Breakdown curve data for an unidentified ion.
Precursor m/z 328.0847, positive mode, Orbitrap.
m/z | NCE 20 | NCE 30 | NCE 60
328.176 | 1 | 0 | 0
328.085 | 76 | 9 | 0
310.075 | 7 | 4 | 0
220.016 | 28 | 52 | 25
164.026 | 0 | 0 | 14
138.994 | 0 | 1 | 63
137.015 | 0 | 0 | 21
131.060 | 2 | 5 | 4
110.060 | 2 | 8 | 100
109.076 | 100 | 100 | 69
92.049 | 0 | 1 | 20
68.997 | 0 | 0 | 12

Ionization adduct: [M+H]+. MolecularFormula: C17H14ClN3O2. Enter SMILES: O=C(Cc1cc(-c2ccc(Cl)cc2)on1)NCc1ccccn1.
